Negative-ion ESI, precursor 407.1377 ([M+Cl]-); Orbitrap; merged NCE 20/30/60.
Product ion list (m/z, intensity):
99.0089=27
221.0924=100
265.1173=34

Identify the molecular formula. C20H24N2O5. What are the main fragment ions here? 221.0924 C11H13N2O3-. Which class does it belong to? Pyridinecarboxylic acids and derivatives. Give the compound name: 3-Pyridinecarboxylic acid, 1,4-dihydro-6-(hydroxyphenylmethyl)-1-[2-[(3-methyl-1-oxobutyl)amino]ethyl]-4-oxo-. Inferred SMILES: CC(C)CC(=O)NCCn1cc(C(=O)O)c(=O)cc1C(O)c1ccccc1.
